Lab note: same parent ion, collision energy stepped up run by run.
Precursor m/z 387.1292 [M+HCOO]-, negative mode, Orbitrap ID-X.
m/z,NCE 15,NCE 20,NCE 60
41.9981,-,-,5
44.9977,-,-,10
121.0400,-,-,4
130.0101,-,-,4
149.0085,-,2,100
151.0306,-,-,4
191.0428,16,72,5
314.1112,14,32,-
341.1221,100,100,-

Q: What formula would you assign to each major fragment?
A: 341.1221 C15H16F3N4O2-, 314.1112 C14H15F3N3O2-
Q: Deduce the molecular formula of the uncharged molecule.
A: C15H17F3N4O2
Q: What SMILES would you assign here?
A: CC(C(=O)NC1(C#N)CCCCC1)n1nc(C(F)(F)F)ccc1=O
